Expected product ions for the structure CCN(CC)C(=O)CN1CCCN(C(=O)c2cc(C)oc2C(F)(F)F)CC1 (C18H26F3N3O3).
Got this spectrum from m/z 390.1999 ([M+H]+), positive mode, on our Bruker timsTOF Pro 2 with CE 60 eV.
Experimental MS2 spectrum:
99.0243 (2), 101.0199 (6, C5H3F2+), 121.0263 (6, C5H4F3+), 127.0195 (4), 149.0213 (14, C6H4F3O+), 176.0711 (4, C10H10NO2+), 177.0165 (100, C7H4F3O2+), 186.0364 (3, C8H6F2NO2+), 246.0742 (46, C11H11F3NO2+)
